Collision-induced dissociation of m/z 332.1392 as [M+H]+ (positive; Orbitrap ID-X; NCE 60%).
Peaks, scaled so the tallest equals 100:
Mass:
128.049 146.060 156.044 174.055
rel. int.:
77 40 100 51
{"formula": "C20H17N3O2", "smiles": "NC(=O)c1cccc2c1CCCN2C(=O)c1cccc2cccnc12"}
